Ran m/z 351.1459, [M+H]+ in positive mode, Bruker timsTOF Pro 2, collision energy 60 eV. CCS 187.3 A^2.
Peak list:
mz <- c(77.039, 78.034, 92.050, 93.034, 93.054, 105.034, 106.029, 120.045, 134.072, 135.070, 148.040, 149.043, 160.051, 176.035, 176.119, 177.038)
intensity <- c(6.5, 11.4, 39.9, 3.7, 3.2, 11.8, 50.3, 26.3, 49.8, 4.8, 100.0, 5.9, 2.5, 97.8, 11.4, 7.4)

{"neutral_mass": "350.1379", "precursor_ion": "C19H19N4O3+", "fragments": "176.035 C9H6NO3+; 148.040 C8H6NO2+; 134.072 C7H8N3+; 106.029 C6H4NO+; 92.050 C6H6N+", "diagnostic_ions": "105.034 = benzoyl; 77.039 = phenyl", "formula": "C19H18N4O3", "rdbe": "13", "groups": "amide; lactam; benzene ring; imidazole", "smiles": "CCCn1c(NC(=O)c2ccc3c(c2)OCC(=O)N3)nc2ccccc21"}
